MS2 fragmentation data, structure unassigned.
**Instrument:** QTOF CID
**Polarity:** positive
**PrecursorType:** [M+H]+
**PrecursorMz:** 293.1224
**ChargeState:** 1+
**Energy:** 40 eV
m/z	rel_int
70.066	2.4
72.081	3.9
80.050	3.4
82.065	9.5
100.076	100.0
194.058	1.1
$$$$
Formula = C11H15F3N4O2
Name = (2R,3S)-2-methyl-N-[1-(2,2,2-trifluoroethyl)-1H-pyrazol-4-yl]morpholine-3-carboxamide
Smiles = CC1OCCNC1C(=O)Nc1cnn(CC(F)(F)F)c1
